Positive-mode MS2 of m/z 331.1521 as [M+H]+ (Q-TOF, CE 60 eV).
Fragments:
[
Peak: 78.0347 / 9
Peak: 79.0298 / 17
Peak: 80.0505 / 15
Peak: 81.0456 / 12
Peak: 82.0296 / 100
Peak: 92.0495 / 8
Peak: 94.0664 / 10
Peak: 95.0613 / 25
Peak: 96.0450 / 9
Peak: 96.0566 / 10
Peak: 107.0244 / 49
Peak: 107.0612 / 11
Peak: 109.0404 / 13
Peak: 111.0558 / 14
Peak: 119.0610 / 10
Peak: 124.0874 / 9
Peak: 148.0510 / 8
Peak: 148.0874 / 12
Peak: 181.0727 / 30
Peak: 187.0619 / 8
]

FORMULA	C15H18N6O3
SMILES	Cc1nc(C2CCCN(c3c(C#N)c(=O)n(C)c(=O)n3C)C2)no1
